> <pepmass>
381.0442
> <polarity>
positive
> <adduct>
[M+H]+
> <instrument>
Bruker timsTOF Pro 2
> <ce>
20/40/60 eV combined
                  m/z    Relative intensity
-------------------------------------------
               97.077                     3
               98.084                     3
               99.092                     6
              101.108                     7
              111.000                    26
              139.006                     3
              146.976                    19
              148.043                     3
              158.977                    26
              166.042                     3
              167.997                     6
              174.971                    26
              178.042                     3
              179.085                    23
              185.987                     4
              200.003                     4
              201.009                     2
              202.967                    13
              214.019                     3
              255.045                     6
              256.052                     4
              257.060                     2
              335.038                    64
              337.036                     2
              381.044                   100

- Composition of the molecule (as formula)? C14H18Cl2N2O4S
- Molecular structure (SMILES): CS(=O)(=O)N1CCCN(C(C(=O)O)c2cccc(Cl)c2Cl)CC1
- So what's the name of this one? 2-(2,3-dichlorophenyl)-2-(4-methanesulfonyl-1,4-diazepan-1-yl)acetic acid
